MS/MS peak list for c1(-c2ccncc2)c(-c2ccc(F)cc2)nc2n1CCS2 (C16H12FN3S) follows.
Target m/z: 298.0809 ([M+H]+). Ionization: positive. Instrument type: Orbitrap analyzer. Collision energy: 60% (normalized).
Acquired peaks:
strong (>30%): 105.0446 212.0745
medium (5-30%): 131.0603 149.0167 211.0668 252.0932 264.0933 270.0498 298.0810
weak (<5%): 123.0136 213.0824 238.0777
